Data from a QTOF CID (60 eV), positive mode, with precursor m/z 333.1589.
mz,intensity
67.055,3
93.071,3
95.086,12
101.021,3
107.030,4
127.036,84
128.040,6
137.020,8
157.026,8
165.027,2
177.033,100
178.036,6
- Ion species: [M+H]+
- What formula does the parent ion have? C16H21F4N2O+
- Give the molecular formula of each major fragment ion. 177.033 C8H5F4+, 157.026 C8H4F3+, 137.020 C8H3F2+, 127.036 C7H5F2+, 107.030 C7H4F+, 95.086 C7H11+
- Which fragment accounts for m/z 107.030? C7H4F+
- If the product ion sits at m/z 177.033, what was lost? C8H16N2O
- Formula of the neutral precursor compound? C16H20F4N2O
- SMILES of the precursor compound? NC(=O)C1CCC(CNCc2ccc(F)c(C(F)(F)F)c2)CC1
